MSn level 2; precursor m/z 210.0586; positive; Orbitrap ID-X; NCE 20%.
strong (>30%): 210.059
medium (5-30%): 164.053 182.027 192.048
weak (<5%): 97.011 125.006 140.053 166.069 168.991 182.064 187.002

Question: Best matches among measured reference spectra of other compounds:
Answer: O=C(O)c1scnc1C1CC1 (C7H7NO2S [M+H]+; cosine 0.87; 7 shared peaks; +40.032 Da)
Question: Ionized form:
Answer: [M+H]+
Question: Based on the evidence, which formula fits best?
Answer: C10H11NO2S
Question: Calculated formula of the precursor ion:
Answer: C10H12NO2S+
Question: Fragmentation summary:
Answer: 192.048 C10H10NOS+; 182.027 C8H8NO2S+; 164.053 C9H10NS+; 140.053 C7H10NS+
Question: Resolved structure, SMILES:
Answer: C1(c2nc(C3CC3)c(C(=O)O)s2)CC1
Question: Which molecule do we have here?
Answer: dicyclopropyl-1,3-thiazole-5-carboxylic acid
